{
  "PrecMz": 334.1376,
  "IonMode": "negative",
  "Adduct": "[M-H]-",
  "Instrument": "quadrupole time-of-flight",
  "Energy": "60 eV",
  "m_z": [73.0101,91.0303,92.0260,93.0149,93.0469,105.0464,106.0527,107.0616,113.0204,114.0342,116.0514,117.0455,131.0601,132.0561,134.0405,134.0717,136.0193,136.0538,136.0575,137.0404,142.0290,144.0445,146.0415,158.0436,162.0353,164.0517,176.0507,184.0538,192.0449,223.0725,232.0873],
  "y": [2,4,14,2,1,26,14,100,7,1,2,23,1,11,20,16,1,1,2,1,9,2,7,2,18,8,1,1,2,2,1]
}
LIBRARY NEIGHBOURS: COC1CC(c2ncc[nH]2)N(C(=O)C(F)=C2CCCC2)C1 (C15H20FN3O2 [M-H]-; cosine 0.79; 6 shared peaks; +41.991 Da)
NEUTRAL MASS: 335.1445
CANDIDATE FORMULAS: C17H19F2N3O2 (+1.0 ppm), C12H22FN5O3S (+6.4 ppm), C12H25F3NO4P (-7.3 ppm); 46 CHNOPSFCl formulas within 10 ppm
FORMULA: C17H19F2N3O2
PRECURSOR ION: C17H18F2N3O2-
FRAGMENTS: 164.0517 C9H7FNO-, 142.0290 C9H4NO-, 134.0717 C7H8N3-, 134.0405 C8H5FN-, 132.0561 C7H6N3-, 117.0455 C7H5N2-, 107.0616 C6H7N2-, 106.0527 C6H6N2-
SMILES: COC1CC(c2ncc[nH]2)N(C(=O)CCc2cccc(F)c2F)C1
NAME: 3-(2,3-difluorophenyl)-1-[(2S,4R)-2-(1H-imidazol-2-yl)-4-methoxypyrrolidin-1-yl]propan-1-one
